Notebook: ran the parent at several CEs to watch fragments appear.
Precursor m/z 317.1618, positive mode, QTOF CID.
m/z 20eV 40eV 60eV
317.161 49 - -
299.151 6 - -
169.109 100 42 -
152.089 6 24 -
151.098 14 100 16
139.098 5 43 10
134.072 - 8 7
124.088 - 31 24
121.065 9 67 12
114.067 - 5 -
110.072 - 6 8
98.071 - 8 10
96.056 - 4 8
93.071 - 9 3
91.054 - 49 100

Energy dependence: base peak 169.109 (C7H13N4O+) at low CE -> 91.054 (C7H7+) at high CE.
Question: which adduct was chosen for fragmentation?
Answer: [M+H]+
Question: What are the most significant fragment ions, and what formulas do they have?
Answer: 169.109 C7H13N4O+, 151.098 C7H11N4+, 139.098 C6H11N4+, 124.088 C6H10N3+, 121.065 C8H9O+, 98.071 C4H8N3+, 91.054 C7H7+
Question: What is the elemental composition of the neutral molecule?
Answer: C16H20N4O3
Question: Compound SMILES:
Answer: COc1ccccc1CC(=O)NC1CCOC1c1nc(C)n[nH]1
Question: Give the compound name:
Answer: 2-(2-methoxyphenyl)-N-[(2R,3S)-2-(3-methyl-1H-1,2,4-triazol-5-yl)oxolan-3-yl]acetamide
